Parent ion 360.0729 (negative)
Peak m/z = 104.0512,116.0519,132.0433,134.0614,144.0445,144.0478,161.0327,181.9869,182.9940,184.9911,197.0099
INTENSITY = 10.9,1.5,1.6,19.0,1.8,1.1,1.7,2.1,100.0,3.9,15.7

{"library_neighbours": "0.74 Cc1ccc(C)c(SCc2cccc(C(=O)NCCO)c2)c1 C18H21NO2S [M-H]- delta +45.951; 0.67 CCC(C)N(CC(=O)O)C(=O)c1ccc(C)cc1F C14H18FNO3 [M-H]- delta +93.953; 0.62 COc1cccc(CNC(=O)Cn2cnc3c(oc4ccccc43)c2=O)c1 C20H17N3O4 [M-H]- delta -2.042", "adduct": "[M-H]-", "formula": "C15H15ClF3N3O2", "smiles": "Cc1c(Cl)c(C(F)(F)F)nn1CC(=O)NCc1ccccc1CO", "instrument": "Bruker timsTOF Pro 2", "collision_energy": "40 eV", "ccs": "176.9"}
